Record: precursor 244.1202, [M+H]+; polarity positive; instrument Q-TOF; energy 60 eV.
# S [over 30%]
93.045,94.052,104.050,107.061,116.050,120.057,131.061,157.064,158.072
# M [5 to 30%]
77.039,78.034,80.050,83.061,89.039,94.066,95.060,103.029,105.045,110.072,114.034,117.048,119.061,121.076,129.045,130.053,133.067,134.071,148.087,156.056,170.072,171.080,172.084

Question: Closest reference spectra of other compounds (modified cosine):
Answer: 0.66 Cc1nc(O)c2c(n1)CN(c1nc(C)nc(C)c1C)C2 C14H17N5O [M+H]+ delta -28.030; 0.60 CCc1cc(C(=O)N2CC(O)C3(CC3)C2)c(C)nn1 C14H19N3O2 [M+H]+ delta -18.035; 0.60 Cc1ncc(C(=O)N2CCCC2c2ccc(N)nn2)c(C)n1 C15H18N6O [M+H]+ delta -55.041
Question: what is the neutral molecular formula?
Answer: C12H13N5O
Question: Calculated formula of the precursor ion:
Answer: C12H14N5O+
Question: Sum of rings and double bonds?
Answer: 9
Question: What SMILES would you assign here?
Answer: Cc1nc(O)c2c(n1)CN(c1ncncc1C)C2
Question: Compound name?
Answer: 2-methyl-6-(5-methylpyrimidin-4-yl)-5H,6H,7H-pyrrolo[3,4-d]pyrimidin-4-ol
